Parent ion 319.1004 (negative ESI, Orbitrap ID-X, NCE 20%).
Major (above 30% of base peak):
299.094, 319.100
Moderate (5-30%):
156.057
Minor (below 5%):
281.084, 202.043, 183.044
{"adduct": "[M-H]-", "formula": "C18H13FN4O", "neutral_losses": "FH (hydrogen fluoride) to 299.094", "smiles": "Cc1c(C#N)cccc1C(=O)Nc1cn[nH]c1-c1ccccc1F"}
